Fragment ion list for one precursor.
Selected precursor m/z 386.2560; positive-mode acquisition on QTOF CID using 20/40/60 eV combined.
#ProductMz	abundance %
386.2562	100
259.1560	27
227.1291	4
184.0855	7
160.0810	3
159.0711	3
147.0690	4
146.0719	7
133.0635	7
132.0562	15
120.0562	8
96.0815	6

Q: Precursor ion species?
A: [M+H]+
Q: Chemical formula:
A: C21H31N5O2
Q: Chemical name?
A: 4-(methoxymethyl)-1-{3-[4-(methoxymethyl)piperidin-1-yl]pyrido[2,3-b]pyrazin-2-yl}piperidine
Q: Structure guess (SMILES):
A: COCC1CCN(c2nc3cccnc3nc2N2CCC(COC)CC2)CC1
